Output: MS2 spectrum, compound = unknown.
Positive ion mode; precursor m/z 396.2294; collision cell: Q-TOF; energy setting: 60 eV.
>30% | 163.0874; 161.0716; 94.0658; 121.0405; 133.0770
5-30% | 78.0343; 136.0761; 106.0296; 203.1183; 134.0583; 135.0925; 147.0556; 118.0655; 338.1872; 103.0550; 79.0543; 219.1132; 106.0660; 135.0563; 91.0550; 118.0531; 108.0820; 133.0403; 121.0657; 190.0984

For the [M+H]+ case the neutral comes to 396.2294 - 1.0073 = 395.2221 Da.
There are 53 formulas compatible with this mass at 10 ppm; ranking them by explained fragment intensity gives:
C16H29N9OS +1.4 ppm, 100%
C18H30ClN7O +5.3 ppm, 100%
C17H30N7O2P +5.7 ppm, 100%
C16H26FN9O2 +7.0 ppm, 100%
C23H29N3O3 +3.1 ppm, 97%
Fragment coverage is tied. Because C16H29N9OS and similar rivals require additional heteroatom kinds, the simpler C23H29N3O3 is chosen (+3.1 ppm; RDBE 11).
Here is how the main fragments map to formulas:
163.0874 C9H11N2O+, loss of C14H19NO2
161.0716 C9H9N2O+, loss of C14H21NO2
136.0761 C8H10NO+, loss of C15H20N2O2
133.0770 C8H9N2+, loss of C15H21NO3
121.0405 C6H5N2O+, loss of C17H25NO2
94.0658 C6H8N+, loss of C17H22N2O3
78.0343 C5H4N+, loss of C18H26N2O3
Rough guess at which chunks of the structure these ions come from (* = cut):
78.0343 *c1ccc(*)nc1
What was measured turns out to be CC1CN(c2ccc(C(=O)N3CC(C)OC(c4ccccc4)C3)cn2)CC(C)O1, i.e. C23H29N3O3.
